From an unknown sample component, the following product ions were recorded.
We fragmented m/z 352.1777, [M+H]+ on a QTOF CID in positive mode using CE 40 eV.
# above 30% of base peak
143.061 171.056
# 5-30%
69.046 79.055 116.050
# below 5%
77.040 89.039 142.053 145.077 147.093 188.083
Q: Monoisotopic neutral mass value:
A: 351.1695
Q: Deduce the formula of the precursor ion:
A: C19H22N5O2+
Q: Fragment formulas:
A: 171.056 C10H7N2O+, 143.061 C9H7N2+, 79.055 C6H7+
Q: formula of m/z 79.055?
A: C6H7+
Q: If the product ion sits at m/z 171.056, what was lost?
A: C9H15N3O
Q: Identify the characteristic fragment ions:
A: 77.040 = phenyl
Q: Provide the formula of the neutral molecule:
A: C19H21N5O2
Q: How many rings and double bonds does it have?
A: 12
Q: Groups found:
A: amide; alcohol; benzene ring; pyrazole
Q: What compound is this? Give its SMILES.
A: O=C(NC1CC(Cn2cccn2)CC1O)c1cccc(-c2ccn[nH]2)c1
